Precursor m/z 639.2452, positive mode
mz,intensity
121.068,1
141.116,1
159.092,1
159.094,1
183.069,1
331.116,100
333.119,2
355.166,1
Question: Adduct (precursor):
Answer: [2M+Na]+
Question: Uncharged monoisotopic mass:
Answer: 308.1273
Question: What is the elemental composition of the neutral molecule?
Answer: C17H16N4O2
Question: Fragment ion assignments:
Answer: 331.116 C17H16N4NaO2+
Question: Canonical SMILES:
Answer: COc1ccccc1CNC(=O)c1cnn(-c2ccccc2)n1
Question: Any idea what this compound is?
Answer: N-[(2-methoxyphenyl)methyl]-2-phenyl-2H-1,2,3-triazole-4-carboxamide
Question: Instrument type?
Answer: Bruker timsTOF Pro 2
Question: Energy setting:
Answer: 60 eV
Question: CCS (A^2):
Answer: 251.2
